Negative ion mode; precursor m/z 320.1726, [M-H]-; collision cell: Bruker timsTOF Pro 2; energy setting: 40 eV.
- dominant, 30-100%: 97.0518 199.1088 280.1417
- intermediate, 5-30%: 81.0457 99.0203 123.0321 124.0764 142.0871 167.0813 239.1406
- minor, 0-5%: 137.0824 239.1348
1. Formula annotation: C15H23N5O3
2. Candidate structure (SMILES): COC1CCCCN(CC(=O)NCc2nncn2C2CC2)C1=O
3. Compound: N-[(4-cyclopropyl-4H-1,2,4-triazol-3-yl)methyl]-2-(3-methoxy-2-oxoazepan-1-yl)acetamide
